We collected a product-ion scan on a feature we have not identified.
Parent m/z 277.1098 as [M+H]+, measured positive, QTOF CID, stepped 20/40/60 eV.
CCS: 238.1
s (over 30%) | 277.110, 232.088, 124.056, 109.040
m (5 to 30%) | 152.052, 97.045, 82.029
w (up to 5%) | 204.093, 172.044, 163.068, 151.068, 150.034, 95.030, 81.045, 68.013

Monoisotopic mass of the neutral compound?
276.1023
Which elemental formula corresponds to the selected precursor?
C13H14FN4O2+
Annotated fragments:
232.088 C12H11FN3O+, 124.056 C7H7FN+, 109.040 C5H5N2O+
Write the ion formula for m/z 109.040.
C5H5N2O+
Neutral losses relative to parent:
CH3NO (formamide (or NH3 + CO)) to 232.088
Which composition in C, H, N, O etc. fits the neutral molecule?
C13H13FN4O2
How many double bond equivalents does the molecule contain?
9
What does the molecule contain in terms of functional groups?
amide; benzene ring; pyrazole; aryl fluoride
Output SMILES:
Cn1cc(C(=O)NC(C(N)=O)c2ccc(F)cc2)cn1
